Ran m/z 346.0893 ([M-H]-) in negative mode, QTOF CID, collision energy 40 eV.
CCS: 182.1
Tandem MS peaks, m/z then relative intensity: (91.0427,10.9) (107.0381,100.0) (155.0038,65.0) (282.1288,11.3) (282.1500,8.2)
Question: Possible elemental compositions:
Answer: C13H21N3O4S2 (-2.2 ppm), C11H20F3N3O2S2 (+4.8 ppm), C10H14FN7O6 (-6.9 ppm), C11H18N5O6P (-8.3 ppm), C14H19FNO6P (+9.1 ppm); 85 CHNOPSFCl formulas within 10 ppm
Question: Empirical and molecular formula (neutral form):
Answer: C13H21N3O4S2
Question: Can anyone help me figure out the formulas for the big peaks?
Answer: 155.0038 C6H5NO2S-
Question: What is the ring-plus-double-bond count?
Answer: 5
Question: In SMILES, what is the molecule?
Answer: CN(C)CC1CCN(S(=O)(=O)c2ccc(S(N)(=O)=O)cc2)C1
Question: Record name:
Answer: 4-({3-[(dimethylamino)methyl]pyrrolidin-1-yl}sulfonyl)benzene-1-sulfonamide
